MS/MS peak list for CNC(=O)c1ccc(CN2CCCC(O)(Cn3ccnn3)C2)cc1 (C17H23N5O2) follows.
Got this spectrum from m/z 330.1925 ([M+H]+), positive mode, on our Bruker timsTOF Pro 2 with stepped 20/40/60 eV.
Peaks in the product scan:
strong (>30%): 120.0811 [C8H10N+] 330.1932 [C17H24N5O2+] 148.0762 [C9H10NO+]
medium (5-30%): 261.1598 [C15H21N2O2+] 243.1487 [C15H19N2O+] 96.0809 [C6H10N+] 118.0414 [C6H4N3+] 245.1656 [C15H21N2O+]
